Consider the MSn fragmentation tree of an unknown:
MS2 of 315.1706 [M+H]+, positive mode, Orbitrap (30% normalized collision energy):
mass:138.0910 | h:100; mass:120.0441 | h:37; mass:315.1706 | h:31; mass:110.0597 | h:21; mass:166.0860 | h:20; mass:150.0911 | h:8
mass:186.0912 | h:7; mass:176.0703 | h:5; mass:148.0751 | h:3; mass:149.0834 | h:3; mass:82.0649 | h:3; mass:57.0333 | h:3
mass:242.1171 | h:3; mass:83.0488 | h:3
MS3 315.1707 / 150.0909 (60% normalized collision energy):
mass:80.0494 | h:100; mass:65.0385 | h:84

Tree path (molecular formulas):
C18H23N2O3+, minus C9H11NO2 gives C9H12NO+
Provide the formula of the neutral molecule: C18H22N2O3. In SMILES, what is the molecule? CCc1noc(CC)c1CC(=O)N1c2ccccc2OCC1C.
